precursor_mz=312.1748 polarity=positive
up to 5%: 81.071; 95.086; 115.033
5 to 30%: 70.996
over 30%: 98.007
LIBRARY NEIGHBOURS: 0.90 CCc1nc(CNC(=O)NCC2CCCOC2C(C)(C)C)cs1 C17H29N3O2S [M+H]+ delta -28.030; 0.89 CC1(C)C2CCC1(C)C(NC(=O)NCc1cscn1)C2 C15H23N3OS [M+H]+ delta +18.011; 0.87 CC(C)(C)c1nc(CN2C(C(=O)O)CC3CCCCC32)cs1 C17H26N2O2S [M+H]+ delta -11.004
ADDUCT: [M+H]+
FORMULA: C15H25N3O2S
SMILES: CCC(CC)C1CC(NC(=O)NCc2cscn2)CCO1
INSTRUMENT: Bruker timsTOF Pro 2
COLLISION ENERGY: 60 eV
CCS: 182.0
